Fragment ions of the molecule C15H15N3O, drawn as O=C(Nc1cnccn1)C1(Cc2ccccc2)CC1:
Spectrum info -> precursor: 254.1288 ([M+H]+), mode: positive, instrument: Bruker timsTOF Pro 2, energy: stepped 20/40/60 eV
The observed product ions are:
m/z: 254.1298; rel_int: 1000; annotation: C15H16N3O+
m/z: 91.0544; rel_int: 851; annotation: C7H7+
m/z: 131.0863; rel_int: 515; annotation: C10H11+
m/z: 159.0812; rel_int: 399; annotation: C11H11O+
m/z: 116.0624; rel_int: 179; annotation: C9H8+
m/z: 115.0546; rel_int: 152; annotation: C9H7+
m/z: 129.0704; rel_int: 119; annotation: C10H9+
m/z: 103.0547; rel_int: 91; annotation: C8H7+
m/z: 117.0702; rel_int: 90; annotation: C9H9+
m/z: 97.0403; rel_int: 63
m/z: 128.0625; rel_int: 52; annotation: C10H8+
m/z: 96.0559; rel_int: 35; annotation: C4H6N3+
CCS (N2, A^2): 162.8
